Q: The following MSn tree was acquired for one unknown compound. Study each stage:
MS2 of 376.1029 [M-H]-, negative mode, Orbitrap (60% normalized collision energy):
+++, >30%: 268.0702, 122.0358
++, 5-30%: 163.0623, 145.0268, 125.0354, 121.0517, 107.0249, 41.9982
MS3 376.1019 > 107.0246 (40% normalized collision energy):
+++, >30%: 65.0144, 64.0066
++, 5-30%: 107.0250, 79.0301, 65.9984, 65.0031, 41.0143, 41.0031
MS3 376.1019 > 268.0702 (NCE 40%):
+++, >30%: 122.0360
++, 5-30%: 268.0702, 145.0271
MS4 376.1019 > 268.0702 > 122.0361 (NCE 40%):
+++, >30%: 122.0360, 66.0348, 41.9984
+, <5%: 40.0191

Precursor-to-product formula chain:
C17H13F3N5O2- -(C12H10F3N3O)-> C5H3N2O-
C17H13F3N5O2- -(C5H4N2O)-> C12H9F3N3O- -(C7H5F3)-> C5H4N3O-
FORMULA: C17H14F3N5O2
SMILES: Cc1cc(NC(=O)c2cccc(C(F)(F)F)c2)n(-c2nc(=O)cc(C)[nH]2)n1
